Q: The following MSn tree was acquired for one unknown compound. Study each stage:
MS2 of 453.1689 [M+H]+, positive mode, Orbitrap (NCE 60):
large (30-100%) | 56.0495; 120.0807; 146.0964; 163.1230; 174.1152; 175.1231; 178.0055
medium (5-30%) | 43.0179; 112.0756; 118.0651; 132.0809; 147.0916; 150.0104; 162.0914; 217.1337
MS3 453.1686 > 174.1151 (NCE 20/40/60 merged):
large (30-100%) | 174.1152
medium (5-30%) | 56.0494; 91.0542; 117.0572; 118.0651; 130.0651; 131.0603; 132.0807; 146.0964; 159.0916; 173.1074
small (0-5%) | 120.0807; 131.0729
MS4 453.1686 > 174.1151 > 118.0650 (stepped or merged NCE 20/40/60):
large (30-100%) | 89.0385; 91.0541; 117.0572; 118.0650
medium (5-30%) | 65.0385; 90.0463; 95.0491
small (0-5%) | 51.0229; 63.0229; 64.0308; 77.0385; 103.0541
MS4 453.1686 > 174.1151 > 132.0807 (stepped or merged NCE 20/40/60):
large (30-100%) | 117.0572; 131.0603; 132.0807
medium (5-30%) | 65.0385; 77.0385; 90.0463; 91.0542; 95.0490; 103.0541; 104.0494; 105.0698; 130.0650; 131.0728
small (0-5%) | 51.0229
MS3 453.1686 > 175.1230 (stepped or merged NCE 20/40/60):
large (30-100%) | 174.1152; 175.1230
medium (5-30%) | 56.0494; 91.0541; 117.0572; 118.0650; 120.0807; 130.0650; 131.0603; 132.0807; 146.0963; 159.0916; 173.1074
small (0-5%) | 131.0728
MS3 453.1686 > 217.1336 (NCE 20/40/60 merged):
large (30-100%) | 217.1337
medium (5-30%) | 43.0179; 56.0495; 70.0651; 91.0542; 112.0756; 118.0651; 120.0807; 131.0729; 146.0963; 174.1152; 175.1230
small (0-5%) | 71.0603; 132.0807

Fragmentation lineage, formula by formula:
C24H26ClN4O3+ -(C13H12ClN2O3)-> C11H14N2+ -(C3H6N)-> C8H8N+
C24H26ClN4O3+ -(C13H12ClN2O3)-> C11H14N2+ -(C2H4N)-> C9H10N+
C24H26ClN4O3+ -(C13H11ClN2O3)-> C11H15N2+
C24H26ClN4O3+ -(C11H9ClN2O2)-> C13H17N2O+
Formula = C24H25ClN4O3
Smiles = CC(=O)N1CCN(c2ccccc2CNC(=O)c2c(-c3ccccc3Cl)noc2C)CC1
